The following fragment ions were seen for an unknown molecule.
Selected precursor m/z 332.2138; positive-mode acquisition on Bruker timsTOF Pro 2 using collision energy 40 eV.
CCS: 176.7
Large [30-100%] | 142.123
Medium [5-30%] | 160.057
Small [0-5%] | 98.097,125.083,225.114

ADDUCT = [M+H]+
PRECURSOR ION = C19H27FN3O+
FORMULA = C19H26FN3O
SMILES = CN(Cc1ccc(F)c2cccnc12)CC1CCN(CCO)CC1
